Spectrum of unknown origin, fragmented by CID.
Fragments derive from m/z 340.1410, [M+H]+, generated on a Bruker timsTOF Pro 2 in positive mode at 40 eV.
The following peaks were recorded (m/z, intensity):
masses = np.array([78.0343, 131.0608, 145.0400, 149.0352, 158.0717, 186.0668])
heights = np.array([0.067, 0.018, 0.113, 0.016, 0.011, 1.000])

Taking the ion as [M+H]+, the neutral mass is 340.1410 - 1.0073 = 339.1337 Da.
Considering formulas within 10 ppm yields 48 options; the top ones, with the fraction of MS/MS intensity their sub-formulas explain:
C14H18FN5O4 -1.6 ppm, 100%
C17H17N5O3 +1.7 ppm, 100%
C15H22N3O4P -3.2 ppm, 100%
Result: C17H17N5O3 (+1.7 ppm, RDBE 12). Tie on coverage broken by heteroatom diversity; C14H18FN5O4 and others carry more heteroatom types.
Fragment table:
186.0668 C10H8N3O+, loss of C7H10N2O2
78.0343 C5H4N+, loss of C12H14N4O3
Observed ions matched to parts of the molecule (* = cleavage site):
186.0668 *C(=O)c1cnn(-c2ccccn2)c1C
78.0343 *c1ccccn1
The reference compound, c1ccc(-n2ncc(C(=O)Nc3cc(C)[nH]c3C(=O)OC)c2C)nc1, has the formula C17H17N5O3.
